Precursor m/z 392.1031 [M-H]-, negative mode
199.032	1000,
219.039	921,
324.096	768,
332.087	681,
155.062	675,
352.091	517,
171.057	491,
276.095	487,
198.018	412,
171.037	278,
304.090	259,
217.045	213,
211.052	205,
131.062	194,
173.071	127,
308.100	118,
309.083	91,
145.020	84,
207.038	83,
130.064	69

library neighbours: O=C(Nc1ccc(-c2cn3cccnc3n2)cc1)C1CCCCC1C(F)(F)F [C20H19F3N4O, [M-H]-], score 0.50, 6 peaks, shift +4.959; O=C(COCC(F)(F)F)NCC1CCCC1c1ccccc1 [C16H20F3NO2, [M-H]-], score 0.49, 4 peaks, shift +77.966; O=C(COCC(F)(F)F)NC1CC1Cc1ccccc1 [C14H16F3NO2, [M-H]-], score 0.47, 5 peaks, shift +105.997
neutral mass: 393.1100
candidate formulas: C11H17ClF5N7O (+0.1 ppm), C20H19F3NO2P (-0.4 ppm), C19H15F4N3O2 (+0.9 ppm), C17H12FN9O2 (+1.5 ppm), C10H19ClF3N7O4 (-9.0 ppm); 149 CHNOPSFCl formulas within 10 ppm
formula: C19H15F4N3O2
fragments: 332.087 C19H11FN3O2-; 324.096 C18H12F2N3O-; 155.062 C10H7N2-
smiles: Cc1ccc(-n2[nH]c(C(=O)NC(c3ccc(F)cc3)C(F)(F)F)cc2=O)cc1
instrument: Bruker timsTOF Pro 2
collision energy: 40 eV
ccs: 192.6
